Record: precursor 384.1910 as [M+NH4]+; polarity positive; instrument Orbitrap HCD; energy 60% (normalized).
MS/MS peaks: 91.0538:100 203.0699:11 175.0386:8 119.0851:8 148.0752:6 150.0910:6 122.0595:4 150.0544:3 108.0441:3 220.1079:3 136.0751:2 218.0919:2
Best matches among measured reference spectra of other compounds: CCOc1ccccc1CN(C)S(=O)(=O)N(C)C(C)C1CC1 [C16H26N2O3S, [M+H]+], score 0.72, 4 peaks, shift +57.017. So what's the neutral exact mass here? 366.1580. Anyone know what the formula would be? C21H22N2O4. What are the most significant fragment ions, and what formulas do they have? 203.0699 C12H11O3+; 175.0386 C10H7O3+; 148.0752 C9H10NO+; 119.0851 C9H11+; 91.0538 C7H7+. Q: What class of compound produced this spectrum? Benzenoids > Benzene and substituted derivatives > Anilides. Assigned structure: CCOc1ccc2oc(C)c(C(=O)Nc3ccc(N(C)C(C)=O)cc3)c2c1. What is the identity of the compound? 5-ETHOXY-2-METHYL-N-[4-(N-METHYLACETAMIDO)PHENYL]-1-BENZOFURAN-3-CARBOXAMIDE.
